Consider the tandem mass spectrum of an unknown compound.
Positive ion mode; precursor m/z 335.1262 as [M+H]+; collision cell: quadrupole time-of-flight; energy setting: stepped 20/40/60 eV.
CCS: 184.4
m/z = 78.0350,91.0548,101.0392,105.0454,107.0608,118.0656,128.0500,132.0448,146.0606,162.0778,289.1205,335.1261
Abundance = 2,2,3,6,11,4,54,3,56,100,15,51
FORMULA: C17H14N6O2
SMILES: O=C1CC(C(=O)Nc2nnc(-c3ccccn3)[nH]2)c2ccccc2N1
